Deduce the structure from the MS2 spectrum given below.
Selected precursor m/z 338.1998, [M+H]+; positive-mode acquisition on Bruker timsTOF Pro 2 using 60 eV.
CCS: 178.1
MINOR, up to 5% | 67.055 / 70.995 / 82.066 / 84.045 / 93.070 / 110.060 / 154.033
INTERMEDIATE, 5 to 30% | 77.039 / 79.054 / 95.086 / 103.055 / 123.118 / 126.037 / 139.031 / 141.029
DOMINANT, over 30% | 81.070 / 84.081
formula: C18H28ClN3O
smiles: CC1(C)CC(NC(=O)NCCc2ccccc2Cl)CC(C)(C)N1
name: 1-[2-(2-chlorophenyl)ethyl]-3-(2,2,6,6-tetramethylpiperidin-4-yl)urea
